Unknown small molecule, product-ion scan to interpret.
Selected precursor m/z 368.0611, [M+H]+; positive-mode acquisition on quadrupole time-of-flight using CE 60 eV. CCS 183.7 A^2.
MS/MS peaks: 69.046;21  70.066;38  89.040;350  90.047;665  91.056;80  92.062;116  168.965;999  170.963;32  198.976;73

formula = C15H18BrN3O3
smiles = COc1ccc(Br)cc1CNC(=O)N1CC(=O)N(C2CC2)C1
